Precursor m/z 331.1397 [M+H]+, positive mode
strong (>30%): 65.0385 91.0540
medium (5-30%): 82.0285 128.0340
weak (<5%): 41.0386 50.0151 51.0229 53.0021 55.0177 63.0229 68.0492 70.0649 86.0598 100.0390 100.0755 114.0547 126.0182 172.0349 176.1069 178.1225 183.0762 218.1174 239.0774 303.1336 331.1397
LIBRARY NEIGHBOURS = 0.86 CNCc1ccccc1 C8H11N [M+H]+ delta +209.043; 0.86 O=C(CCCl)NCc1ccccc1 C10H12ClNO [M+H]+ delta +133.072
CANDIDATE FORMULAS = C16H18N4O4 (-1.2 ppm), C12H22F3N2O3P (+1.2 ppm), C18H25Cl2F (+2.1 ppm), C10H24Cl2N6O2 (-4.1 ppm), C9H15F5N8 (-4.7 ppm); 28 CHNOPSFCl formulas within 5 ppm
FORMULA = C16H18N4O4
SMILES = O=C(O)Cn1cc(C(=O)N2CCC(OCc3ccccc3)C2)nn1
INSTRUMENT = Orbitrap ID-X, MSn scans merged into one pseudo-MS2
COLLISION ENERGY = stepped or merged NCE 20/30/40/60
